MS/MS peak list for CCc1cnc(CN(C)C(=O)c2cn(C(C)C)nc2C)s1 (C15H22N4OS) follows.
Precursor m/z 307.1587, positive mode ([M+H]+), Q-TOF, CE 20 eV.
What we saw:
109.0401 8% C5H5N2O+, 126.0379 2% C6H8NS+, 151.0874 100% C8H11N2O+, 182.1294 2% C9H16N3O+, 307.1592 4% C15H23N4OS+
